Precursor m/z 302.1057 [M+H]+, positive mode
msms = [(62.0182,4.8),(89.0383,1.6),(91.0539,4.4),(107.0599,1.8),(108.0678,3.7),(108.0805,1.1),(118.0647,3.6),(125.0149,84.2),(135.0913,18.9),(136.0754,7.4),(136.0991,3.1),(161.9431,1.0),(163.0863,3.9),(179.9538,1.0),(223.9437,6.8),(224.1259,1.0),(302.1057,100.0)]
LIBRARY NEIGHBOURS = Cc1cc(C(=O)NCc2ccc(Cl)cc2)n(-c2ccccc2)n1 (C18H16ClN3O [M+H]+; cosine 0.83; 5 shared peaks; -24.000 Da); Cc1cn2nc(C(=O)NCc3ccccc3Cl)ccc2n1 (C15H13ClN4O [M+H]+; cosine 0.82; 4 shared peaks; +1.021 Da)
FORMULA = C16H16ClN3O
FRAGMENTS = 136.0754 C8H10NO+, 135.0913 C8H11N2+, 125.0149 C7H6Cl+
DIAGNOSTIC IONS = 125.0149 = chlorobenzyl, 91.0539 = benzyl/tropylium
SMILES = O=C(NCc1ccccc1Cl)c1cc2c(nn1)CCCC2
INSTRUMENT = Orbitrap ID-X
COLLISION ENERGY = NCE 20/45/60 merged
